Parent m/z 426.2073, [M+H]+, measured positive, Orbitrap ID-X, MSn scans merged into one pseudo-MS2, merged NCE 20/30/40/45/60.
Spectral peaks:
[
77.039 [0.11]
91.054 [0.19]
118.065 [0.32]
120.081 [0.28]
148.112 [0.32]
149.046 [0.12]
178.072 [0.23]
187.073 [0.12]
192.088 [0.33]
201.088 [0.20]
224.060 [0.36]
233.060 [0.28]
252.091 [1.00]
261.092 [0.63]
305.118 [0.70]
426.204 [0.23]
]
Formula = C21H27N7OS
Groups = amide, aniline nitrogen, thioether, benzene ring, pyrazole, pyrimidine
Smiles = CCN(CCNC(=O)c1nc(N2CCSCC2)c2cnn(C)c2n1)c1ccccc1
Name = N-{2-[ETHYL(PHENYL)AMINO]ETHYL}-1-METHYL-4-(THIOMORPHOLIN-4-YL)-1H-PYRAZOLO[3,4-D]PYRIMIDINE-6-CARBOXAMIDE
